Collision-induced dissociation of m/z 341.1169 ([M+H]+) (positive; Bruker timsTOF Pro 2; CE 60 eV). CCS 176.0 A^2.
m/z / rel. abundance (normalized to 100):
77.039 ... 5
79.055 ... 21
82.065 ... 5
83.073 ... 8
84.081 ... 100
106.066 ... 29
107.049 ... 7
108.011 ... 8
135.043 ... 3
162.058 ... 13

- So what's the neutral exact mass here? 340.1093
- Precursor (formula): C15H21N2O5S+
- Fragmentation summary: 162.058 C6H12NO2S+, 106.066 C7H8N+, 84.081 C5H10N+, 83.073 C5H9N+, 79.055 C6H7+
- Which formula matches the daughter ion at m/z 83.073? C5H9N+
- Name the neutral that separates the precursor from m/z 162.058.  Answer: C9H9NO3
- Diagnostic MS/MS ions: 84.081 = tetrahydropyridinium (piperidine type), 77.039 = phenyl
- Based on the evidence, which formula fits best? C15H20N2O5S
- What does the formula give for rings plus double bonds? 7
- Does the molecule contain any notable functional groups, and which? carboxylic acid; amide; sulfonamide; benzene ring; piperidine
- What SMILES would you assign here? CS(=O)(=O)N1CCCC(C(=O)NC(C(=O)O)c2ccccc2)C1
